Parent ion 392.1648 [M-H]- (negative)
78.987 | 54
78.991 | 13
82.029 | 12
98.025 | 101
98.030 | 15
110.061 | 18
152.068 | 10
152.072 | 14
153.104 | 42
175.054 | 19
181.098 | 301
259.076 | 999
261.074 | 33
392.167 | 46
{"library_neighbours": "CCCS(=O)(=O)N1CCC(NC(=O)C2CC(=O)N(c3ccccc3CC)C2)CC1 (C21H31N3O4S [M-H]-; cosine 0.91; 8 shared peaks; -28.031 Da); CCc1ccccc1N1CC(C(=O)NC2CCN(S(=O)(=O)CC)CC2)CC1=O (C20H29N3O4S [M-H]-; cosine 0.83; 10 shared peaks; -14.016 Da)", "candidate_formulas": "C19H27N3O4S (-0.4 ppm), C13H26F3N3O7 (-0.5 ppm), C12H30ClFN5O4P (+3.3 ppm), C21H29Cl2N3 (-4.5 ppm); 90 CHNOPSFCl formulas within 10 ppm", "formula": "C19H27N3O4S", "fragments": "259.076 C10H15N2O4S-, 181.098 C9H13N2O2-, 98.025 C4H4NO2-", "rdbe": "8", "smiles": "C1CN(S(C)(=O)=O)CCC1NC(=O)C1CC(=O)N(c2cccc(C)c2C)C1", "instrument": "Bruker timsTOF Pro 2", "collision_energy": "20/40/60 eV combined", "ccs": "198.3"}
